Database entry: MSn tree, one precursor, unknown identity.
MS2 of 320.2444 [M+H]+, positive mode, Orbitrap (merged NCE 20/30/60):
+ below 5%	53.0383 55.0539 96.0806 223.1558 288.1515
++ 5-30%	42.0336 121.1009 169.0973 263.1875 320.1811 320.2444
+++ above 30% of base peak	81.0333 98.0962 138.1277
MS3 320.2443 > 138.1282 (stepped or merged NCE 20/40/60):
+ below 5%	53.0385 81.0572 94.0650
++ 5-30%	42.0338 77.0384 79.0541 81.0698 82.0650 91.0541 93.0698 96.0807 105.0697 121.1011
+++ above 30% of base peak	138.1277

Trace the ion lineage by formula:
C17H30N5O+ -(C8H14N4O)-> C9H16N+
formula	C17H29N5O
smiles	CC1(C)CC(=NNC(=O)c2cc(C(C)(C)C)[nH]n2)CC(C)(C)N1
